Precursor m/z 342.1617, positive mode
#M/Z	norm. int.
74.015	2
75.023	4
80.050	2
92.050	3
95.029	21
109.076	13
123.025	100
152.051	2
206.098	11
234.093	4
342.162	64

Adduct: [M+H]+
Formula: C19H20FN3O2
Fragments: 234.093 C13H13FNO2+, 206.098 C12H13FNO+, 123.025 C7H4FO+, 109.076 C6H9N2+, 95.029 C6H4F+
Groups: amide, benzene ring, pyridine, piperidine, aryl fluoride
Smiles: O=C(NCc1cccnc1)C1CCN(C(=O)c2ccccc2F)CC1
Instrument: Bruker timsTOF Pro 2
Collision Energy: stepped 20/40/60 eV
Ccs: 172.2
